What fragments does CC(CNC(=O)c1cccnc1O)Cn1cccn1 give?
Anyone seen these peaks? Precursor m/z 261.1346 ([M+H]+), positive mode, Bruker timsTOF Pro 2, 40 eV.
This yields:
strong (>30%): 122.0242 [C6H4NO2+]
medium (5-30%): 94.0291 [C5H4NO+] 121.0401 [C6H5N2O+] 123.0923 [C7H11N2+] 151.0506 [C7H7N2O2+]
weak (<5%): 93.0449 [C5H5N2+] 193.0972 [C10H13N2O2+]
CCS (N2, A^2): 156.2
